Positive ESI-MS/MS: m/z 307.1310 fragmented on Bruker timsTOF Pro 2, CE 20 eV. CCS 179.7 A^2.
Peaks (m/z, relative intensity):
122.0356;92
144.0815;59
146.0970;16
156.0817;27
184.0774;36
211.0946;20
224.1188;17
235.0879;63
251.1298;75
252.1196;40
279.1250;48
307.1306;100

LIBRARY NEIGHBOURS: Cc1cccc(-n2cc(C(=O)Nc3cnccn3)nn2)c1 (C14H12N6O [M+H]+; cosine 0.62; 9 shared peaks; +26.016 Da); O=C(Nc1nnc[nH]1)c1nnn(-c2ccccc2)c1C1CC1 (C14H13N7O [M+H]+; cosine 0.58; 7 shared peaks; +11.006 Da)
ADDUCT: [M+H]+
CANDIDATE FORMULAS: C13H15FN6O2 (-1.1 ppm), C16H14N6O (+2.7 ppm), C18H20F2S (-5.4 ppm); 43 CHNOPSFCl formulas within 10 ppm
FORMULA: C16H14N6O
GROUPS: amide; benzene ring; pyrimidine
SMILES: O=C(Nc1cncnc1)c1nnn(-c2ccccc2)c1C1CC1
